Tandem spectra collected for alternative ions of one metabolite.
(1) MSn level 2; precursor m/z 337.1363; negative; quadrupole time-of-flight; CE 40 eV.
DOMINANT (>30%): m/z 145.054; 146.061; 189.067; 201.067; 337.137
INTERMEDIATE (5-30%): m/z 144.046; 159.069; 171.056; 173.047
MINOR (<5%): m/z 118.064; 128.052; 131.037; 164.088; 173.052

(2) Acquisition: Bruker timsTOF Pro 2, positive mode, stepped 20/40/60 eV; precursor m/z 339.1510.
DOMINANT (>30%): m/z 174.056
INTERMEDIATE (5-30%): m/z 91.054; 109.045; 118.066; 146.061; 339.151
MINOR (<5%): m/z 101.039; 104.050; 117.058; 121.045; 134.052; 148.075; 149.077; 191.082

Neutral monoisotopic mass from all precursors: 338.1436 from 337.1363 as [M-H]-, 338.1437 from 339.1510 as [M+H]+.
Composition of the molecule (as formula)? C20H19FN2O2. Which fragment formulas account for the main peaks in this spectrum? from the [M-H]- precursor, 201.067 C11H9N2O2-, 189.067 C10H9N2O2-, 146.061 C9H8NO-, 145.054 C9H7NO-, 144.046 C9H6NO-. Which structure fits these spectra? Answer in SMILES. O=C1CCc2cc(C(=O)NCC3(c4cccc(F)c4)CC3)ccc2N1. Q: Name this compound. N-{[1-(3-fluorophenyl)cyclopropyl]methyl}-2-oxo-1,2,3,4-tetrahydroquinoline-6-carboxamide.
